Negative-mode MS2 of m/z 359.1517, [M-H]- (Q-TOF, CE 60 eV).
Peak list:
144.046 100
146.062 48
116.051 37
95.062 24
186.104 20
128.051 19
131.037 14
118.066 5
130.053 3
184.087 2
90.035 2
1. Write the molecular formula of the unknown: C21H20N4O2
2. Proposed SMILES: Cc1cc(C)n(-c2cccc(NC(=O)C3CC(=O)Nc4ccccc43)c2)n1
3. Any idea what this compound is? N-[3-(3,5-dimethyl-1H-pyrazol-1-yl)phenyl]-2-oxo-1,2,3,4-tetrahydroquinoline-4-carboxamide
